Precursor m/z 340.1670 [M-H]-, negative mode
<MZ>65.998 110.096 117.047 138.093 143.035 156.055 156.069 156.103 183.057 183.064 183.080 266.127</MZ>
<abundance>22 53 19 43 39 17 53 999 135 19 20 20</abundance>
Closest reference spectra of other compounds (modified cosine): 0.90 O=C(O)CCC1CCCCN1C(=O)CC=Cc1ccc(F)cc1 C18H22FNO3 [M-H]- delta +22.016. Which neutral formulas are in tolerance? C19H23N3O3 (+1.0 ppm), C9H21F2N9O3 (+2.2 ppm), C9H21F6N7 (-5.8 ppm), C16H27N3O3S (-8.9 ppm); 42 CHNOPSFCl formulas within 10 ppm. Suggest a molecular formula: C19H23N3O3. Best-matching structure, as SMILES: O=C(O)CCC1CCCN(C(=O)Cc2ccc(-n3cccn3)cc2)C1. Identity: 3-(1-{2-[4-(1H-pyrazol-1-yl)phenyl]acetyl}piperidin-3-yl)propanoic acid. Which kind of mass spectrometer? Bruker timsTOF Pro 2. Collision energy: 60 eV. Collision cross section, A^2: 181.0.
